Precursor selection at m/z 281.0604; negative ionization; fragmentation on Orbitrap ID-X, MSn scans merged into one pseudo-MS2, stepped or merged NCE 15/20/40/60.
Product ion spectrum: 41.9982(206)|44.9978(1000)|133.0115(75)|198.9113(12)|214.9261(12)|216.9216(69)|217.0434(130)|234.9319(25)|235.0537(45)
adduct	[M+HCOO]-
formula	C11H12N2O2S
precursor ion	C12H13N2O4S-
class	Organoheterocyclic compounds > Benzothiophenes > 1-benzothiophenes
smiles	CC(c1cc2ccccc2s1)N(O)C(N)=O
name	Zileuton
